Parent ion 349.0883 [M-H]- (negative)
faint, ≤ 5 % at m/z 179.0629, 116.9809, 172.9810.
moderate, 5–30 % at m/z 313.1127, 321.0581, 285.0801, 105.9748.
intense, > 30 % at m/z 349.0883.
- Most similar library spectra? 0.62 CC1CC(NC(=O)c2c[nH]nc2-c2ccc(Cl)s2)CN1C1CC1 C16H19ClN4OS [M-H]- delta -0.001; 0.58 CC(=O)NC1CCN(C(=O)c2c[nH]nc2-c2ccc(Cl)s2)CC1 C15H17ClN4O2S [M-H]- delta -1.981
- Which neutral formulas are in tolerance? C14H21ClFN2O3P (-1.9 ppm), C16H19ClN4OS (-3.5 ppm), C8H20ClFN6O4S (+4.7 ppm), C19H23ClS2 (+7.4 ppm); 114 CHNOPSFCl formulas within 10 ppm
- What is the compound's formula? C16H19ClN4OS
- Precursor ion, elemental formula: C16H18ClN4OS-
- Identify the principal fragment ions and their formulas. 321.0581 C14H14ClN4OS-; 313.1127 C16H17N4OS-
- What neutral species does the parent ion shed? C2H4 (ethylene) to 321.0581; ClH (hydrogen chloride) to 313.1127
- Does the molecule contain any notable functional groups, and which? amide; tertiary amine; piperazine; thiophene; pyrazole; aryl chloride
- Tentative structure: O=C(c1c[nH]nc1-c1ccc(Cl)s1)N1CCN(C2CCC2)CC1
- Instrument: Bruker timsTOF Pro 2
- Energy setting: 20/40/60 eV combined
- Collision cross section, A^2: 201.2
